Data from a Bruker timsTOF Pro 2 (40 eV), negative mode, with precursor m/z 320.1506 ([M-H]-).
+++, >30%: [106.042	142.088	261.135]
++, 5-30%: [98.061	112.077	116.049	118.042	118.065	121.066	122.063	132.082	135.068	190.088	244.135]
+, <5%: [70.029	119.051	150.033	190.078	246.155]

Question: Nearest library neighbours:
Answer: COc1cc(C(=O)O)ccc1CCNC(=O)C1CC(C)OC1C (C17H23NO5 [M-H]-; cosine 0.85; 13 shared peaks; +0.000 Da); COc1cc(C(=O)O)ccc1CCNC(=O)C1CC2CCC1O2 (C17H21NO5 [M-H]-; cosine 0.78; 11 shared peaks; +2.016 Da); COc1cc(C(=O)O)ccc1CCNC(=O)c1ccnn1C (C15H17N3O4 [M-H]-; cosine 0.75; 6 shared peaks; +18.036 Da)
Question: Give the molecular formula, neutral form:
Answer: C17H23NO5
Question: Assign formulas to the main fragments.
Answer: 261.135 C15H19NO3-, 190.088 C11H12NO2-, 142.088 C7H12NO2-, 112.077 C6H10NO-, 106.042 C7H6O-
Question: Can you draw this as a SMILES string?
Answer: COc1cc(C(=O)O)ccc1CCNC(=O)C1CCOC(C)C1
